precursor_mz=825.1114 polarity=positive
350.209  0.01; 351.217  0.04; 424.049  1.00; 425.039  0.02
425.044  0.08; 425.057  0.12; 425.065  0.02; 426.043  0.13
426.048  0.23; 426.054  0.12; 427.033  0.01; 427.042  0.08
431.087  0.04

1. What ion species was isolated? [2M+Na]+
2. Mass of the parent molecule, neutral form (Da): 401.0601
3. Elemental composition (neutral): C19H16ClN3O3S
4. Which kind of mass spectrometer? Bruker timsTOF Pro 2
5. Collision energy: 40 eV
6. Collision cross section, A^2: 263.7
